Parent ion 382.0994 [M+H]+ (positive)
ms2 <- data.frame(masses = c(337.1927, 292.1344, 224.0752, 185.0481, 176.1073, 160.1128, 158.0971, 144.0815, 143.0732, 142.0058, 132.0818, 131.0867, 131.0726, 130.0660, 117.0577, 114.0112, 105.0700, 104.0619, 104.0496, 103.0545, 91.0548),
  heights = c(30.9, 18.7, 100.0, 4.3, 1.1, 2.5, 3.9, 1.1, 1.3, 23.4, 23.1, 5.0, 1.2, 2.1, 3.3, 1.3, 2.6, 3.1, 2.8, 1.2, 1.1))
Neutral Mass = 381.0914
Formula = C17H20ClN3O3S
Precursor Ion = C17H21ClN3O3S+
Rdbe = 9
Smiles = CC(NC(=O)c1cc(Cl)cn1C)c1ccc(N2CCCS2(=O)=O)cc1
Instrument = Bruker timsTOF Pro 2
Collision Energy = stepped 20/40/60 eV
Ccs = 195.7
